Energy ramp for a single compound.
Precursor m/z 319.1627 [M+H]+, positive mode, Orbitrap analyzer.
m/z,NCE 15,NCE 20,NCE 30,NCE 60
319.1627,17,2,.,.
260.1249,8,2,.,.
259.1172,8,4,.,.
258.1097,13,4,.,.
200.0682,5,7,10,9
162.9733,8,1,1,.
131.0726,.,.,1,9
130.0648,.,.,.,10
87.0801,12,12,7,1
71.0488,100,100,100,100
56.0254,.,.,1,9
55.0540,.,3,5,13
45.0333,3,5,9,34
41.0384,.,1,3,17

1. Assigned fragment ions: 258.1097 C13H15F3NO+, 200.0682 C10H9F3N+, 87.0801 C5H11O+, 71.0488 C4H7O+, 55.0540 C4H7+, 45.0333 C2H5O+, 41.0384 C3H5+
2. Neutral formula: C15H21F3N2O2
3. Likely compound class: Benzene and substituted derivatives / Trifluoromethylbenzenes
4. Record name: fluvoxamine
5. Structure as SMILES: COCCCCC(=NOCCN)c1ccc(C(F)(F)F)cc1
